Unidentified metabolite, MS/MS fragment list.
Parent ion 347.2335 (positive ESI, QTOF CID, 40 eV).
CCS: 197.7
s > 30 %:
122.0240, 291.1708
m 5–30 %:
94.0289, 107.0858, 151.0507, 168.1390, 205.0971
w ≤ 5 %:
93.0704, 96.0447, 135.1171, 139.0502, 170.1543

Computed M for [M+H]+: 347.2335 - 1.0073 = 346.2262
Candidates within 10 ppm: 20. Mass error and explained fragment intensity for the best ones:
C20H30N2O3 +1.7 ppm, 98%
C18H32F2N2S +2.3 ppm, 43%
C15H31ClN6O +4.1 ppm, 52%
C14H31N6O2P +4.7 ppm, 58%
Best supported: C20H30N2O3, mass error +1.7 ppm, RDBE 7.
Proposed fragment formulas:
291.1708 C16H23N2O3+, loss of C4H8
205.0971 C11H13N2O2+, loss of C9H18O
168.1390 C10H18NO+, loss of C10H13NO2
151.0507 C7H7N2O2+, loss of C13H24O
122.0240 C6H4NO2+, loss of C14H27NO
107.0858 C8H11+, loss of C12H20N2O3
96.0447 C5H6NO+, loss of C15H25NO2
94.0289 C5H4NO+, loss of C15H27NO2
93.0704 C7H9+, loss of C13H22N2O3
Pieces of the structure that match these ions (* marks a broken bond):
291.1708 *Oc1cc(C(=O)N2CCC(C3CCOCC3)CC2)ccn1
168.1390 *N1CCC(C2CCOCC2)CC1
122.0240 *Oc1cc(C(*)=O)ccn1
96.0447 *Oc1cc(*)ccn1
Annotation: CCC(C)Oc1cc(C(=O)N2CCC(C3CCOCC3)CC2)ccn1, C20H30N2O3
